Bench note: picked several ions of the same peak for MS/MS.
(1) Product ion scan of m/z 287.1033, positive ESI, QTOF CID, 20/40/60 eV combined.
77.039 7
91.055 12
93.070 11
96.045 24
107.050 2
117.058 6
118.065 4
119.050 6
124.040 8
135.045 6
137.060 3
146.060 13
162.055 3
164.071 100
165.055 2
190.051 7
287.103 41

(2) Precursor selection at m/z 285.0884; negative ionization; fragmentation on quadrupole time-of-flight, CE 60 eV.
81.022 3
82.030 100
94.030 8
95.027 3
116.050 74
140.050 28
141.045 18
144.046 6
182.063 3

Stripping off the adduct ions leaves 286.0960 from 287.1033 as [M+H]+; 286.0957 from 285.0884 as [M-H]-.
Neutral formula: C15H14N2O4. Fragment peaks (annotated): from the [M+H]+ precursor, 164.071 C9H10NO2+; 146.060 C9H8NO+; 96.045 C5H6NO+; 93.070 C7H9+; 91.055 C7H7+. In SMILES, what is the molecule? Cc1cc(CC(=O)N2Cc3ccc(C(=O)O)cc3C2)no1.
